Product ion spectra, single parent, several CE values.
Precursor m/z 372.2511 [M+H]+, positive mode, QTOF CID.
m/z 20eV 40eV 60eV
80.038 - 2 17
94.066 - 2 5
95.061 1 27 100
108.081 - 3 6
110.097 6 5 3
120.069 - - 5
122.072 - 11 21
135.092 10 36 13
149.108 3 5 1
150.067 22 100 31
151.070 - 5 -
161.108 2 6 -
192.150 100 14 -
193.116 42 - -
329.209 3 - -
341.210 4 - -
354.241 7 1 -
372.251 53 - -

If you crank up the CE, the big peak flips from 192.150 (C11H18N3+) to 95.061 (C5H7N2+).
Question: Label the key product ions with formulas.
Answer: 192.150 C11H18N3+, 150.067 C7H8N3O+, 135.092 C8H11N2+, 122.072 C6H8N3+, 95.061 C5H7N2+, 80.038 C4H4N2+
Question: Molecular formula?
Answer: C19H29N7O
Question: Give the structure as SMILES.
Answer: CN(CC1CCCN(C)C1c1cnn(C)c1)C(=O)c1cnc(N(C)C)cn1
